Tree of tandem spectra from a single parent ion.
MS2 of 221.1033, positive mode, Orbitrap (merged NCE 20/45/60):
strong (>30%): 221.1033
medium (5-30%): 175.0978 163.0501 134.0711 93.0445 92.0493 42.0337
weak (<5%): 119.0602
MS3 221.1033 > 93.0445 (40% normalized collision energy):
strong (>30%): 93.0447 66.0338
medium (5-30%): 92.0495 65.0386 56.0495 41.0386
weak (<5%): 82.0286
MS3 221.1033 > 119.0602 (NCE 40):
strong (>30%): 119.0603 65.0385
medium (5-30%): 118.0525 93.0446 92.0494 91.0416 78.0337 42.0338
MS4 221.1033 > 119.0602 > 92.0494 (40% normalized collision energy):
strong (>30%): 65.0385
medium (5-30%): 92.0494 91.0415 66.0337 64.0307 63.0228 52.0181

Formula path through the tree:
C10H13N4O2+ -(C5H8N2O2)-> C5H5N2+
{"adduct": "[M+H]+", "formula": "C10H12N4O2", "smiles": "Cc1nn(C)cc1-c1ccn(CC(=O)O)n1"}
